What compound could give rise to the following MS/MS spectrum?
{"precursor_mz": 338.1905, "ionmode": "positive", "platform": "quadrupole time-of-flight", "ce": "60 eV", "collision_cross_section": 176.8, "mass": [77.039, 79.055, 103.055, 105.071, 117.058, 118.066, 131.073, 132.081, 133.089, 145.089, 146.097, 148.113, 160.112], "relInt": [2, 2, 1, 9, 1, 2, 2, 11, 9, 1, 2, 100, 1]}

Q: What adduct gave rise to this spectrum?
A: [M+H]+
Q: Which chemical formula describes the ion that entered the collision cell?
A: C17H28N3O2S+
Q: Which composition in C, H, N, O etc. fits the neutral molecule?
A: C17H27N3O2S
Q: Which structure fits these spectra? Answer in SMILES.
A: Cc1cccc(C)c1N1CCN(S(=O)(=O)N2CCCCC2)CC1
